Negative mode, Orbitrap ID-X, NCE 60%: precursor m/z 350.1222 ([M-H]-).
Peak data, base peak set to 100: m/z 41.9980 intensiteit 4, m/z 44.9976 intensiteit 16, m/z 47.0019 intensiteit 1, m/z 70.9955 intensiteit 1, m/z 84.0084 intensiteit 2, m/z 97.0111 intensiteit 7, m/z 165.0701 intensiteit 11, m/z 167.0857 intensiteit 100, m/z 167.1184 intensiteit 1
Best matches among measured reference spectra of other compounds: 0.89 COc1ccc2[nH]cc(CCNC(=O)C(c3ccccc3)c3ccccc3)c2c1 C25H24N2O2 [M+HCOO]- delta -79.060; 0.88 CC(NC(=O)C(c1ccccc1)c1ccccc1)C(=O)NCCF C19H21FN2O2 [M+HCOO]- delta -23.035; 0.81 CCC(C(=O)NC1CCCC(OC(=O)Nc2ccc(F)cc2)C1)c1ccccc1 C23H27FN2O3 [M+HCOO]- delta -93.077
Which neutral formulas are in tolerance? C21H21NO2S (+0.5 ppm), C8H20F3N7O3S (-1.6 ppm), C11H19F2N7O2S (+1.6 ppm), C11H22N5O6P (-3.7 ppm), C12H21N3O9 (+4.8 ppm); 35 CHNOPSFCl formulas within 5 ppm
Candidate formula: C21H21NO2S
Any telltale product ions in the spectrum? 41.9980 = cyanate
Inferred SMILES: Cc1ccsc1C(O)CNC(=O)C(c1ccccc1)c1ccccc1
